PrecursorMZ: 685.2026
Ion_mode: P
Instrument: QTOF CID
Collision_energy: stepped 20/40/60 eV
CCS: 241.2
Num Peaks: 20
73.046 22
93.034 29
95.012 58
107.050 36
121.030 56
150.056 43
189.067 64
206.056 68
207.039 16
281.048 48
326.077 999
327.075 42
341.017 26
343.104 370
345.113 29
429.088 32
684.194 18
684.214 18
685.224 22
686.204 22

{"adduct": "[2M+H]+", "formula": "C16H14N4O5", "fragments": "343.104 C16H15N4O5+, 326.077 C16H12N3O5+, 206.056 C9H8N3O3+", "smiles": "C(Oc1ccc(C(N)=O)cc1)C(=O)NCc1noc(-c2ccco2)n1"}
